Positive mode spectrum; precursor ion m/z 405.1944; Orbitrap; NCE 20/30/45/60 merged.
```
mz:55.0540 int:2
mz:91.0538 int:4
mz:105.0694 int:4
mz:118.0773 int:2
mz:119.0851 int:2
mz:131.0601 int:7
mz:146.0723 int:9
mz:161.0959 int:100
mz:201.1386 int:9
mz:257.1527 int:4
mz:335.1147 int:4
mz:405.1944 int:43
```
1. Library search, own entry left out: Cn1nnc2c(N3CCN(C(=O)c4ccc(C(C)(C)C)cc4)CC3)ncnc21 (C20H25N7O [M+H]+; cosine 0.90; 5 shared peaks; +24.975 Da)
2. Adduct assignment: [M+H]+
3. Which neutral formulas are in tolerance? C20H28N4O3S (-2.7 ppm), C20H25F5N2O (-3.9 ppm), C16H29F4N2O3P (+4.8 ppm); 58 CHNOPSFCl formulas within 5 ppm
4. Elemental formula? C20H28N4O3S
5. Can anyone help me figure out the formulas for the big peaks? 201.1386 C13H17N2+, 161.0959 C11H13O+
6. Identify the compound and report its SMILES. Cn1cc(S(=O)(=O)N2CCCN(C(=O)c3ccc(C(C)(C)C)cc3)CC2)cn1
